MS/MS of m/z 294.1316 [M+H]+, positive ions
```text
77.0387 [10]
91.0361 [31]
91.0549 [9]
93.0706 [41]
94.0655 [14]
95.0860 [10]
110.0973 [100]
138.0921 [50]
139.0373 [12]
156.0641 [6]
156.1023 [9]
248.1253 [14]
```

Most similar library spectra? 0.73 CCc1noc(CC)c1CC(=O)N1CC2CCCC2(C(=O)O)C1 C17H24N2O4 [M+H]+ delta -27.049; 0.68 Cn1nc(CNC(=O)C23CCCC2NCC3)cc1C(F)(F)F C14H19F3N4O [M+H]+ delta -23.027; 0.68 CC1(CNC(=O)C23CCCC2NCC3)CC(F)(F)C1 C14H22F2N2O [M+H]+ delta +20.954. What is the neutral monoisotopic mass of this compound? 293.1239. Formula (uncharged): C13H18F3NO3. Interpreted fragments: 248.1253 C12H17F3NO+; 139.0373 C5H6F3O+; 110.0973 C7H12N+; 94.0655 C6H8N+; 91.0361 C4H5F2+. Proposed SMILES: CC(CC(=O)N1CC2CCC1C(C(=O)O)C2)C(F)(F)F. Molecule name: 2-(4,4,4-trifluoro-3-methylbutanoyl)-2-azabicyclo[2.2.2]octane-6-carboxylic acid. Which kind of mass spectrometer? Bruker timsTOF Pro 2. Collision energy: 40 eV. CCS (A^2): 156.0.
